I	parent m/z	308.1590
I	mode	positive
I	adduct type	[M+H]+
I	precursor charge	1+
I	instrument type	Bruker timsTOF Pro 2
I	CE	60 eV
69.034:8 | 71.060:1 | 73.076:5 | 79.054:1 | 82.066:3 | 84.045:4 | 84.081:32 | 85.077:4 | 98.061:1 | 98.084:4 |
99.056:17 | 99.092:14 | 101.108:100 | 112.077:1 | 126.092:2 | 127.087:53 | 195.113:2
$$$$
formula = C13H20F3N3O2
smiles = O=C(NCCC(F)(F)F)N1CCCN(C(=O)C2CC2)CC1
name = 4-cyclopropanecarbonyl-N-(3,3,3-trifluoropropyl)-1,4-diazepane-1-carboxamide
